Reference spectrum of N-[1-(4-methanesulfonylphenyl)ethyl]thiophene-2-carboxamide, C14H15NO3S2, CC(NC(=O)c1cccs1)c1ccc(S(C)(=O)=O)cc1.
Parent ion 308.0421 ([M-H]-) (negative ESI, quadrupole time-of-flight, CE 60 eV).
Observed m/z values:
63.964 = 30 (O2S-)
78.986 = 245 (CH3O2S-)
82.997 = 1000 (C4H3S-)
102.035 = 76
118.032 = 28
130.029 = 24
139.993 = 232 (C6H4O2S-)
155.016 = 113 (C7H7O2S-)
